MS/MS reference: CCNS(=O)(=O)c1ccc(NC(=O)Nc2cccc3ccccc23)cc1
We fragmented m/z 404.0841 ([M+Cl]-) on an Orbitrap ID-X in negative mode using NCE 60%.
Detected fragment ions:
92.0499	49
107.0040	22
107.0369	13
121.9910	38
142.0656	11
155.0037	41
199.0536	100
225.0328	17
